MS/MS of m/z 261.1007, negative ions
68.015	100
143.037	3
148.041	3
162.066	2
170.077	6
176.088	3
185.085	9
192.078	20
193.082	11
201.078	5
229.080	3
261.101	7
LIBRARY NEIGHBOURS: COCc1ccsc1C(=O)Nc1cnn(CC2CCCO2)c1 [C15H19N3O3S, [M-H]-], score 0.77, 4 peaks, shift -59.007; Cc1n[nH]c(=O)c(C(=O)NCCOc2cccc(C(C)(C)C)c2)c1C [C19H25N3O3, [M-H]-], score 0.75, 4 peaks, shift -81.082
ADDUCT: [M-H]-
NEUTRAL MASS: 262.1066
FORMULA: C12H14N4O3
FRAGMENTS: 185.085 C10H9N4-; 68.015 C3H2NO-
GROUPS: amide, pyrazole
SMILES: O=C(Nc1cc(C2CCCOC2)[nH]n1)c1ccon1
INSTRUMENT: Bruker timsTOF Pro 2
COLLISION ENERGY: 20 eV
CCS: 163.1
